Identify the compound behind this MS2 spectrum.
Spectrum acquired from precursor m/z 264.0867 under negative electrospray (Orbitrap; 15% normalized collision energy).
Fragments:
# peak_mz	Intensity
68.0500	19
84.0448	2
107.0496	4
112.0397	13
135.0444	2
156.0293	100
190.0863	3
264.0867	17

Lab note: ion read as [M-H]-, so M = 264.0867 + 1.0073 = 265.0940 Da.
Candidates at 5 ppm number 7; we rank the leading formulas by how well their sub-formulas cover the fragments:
C7H16N5O4P -0.1 ppm, 100%
C13H15NO5 -3.9 ppm, 100%
C11H17F2NO2S -3.1 ppm, 98%
C8H16ClN5O3 -0.7 ppm, 28%
C14H16FNOS +1.2 ppm, 17%
Candidate C13H15NO5 preferred (-3.9 ppm, RDBE 7); candidates such as C7H16N5O4P achieve the same coverage only with more heteroatom kinds.
How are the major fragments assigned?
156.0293 C6H6NO4-, loss of C7H8O
112.0397 C5H6NO2-, loss of C8H8O3
107.0496 C7H7O-, loss of C6H7NO4
68.0500 C4H6N-, loss of C9H8O5
Annotated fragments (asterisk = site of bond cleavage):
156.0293 *C(=O)N1CCOCC1C(=O)O
107.0496 *OCc1ccccc1
These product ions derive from O=C(O)C1COCCN1C(=O)OCc1ccccc1, molecular formula C13H15NO5.
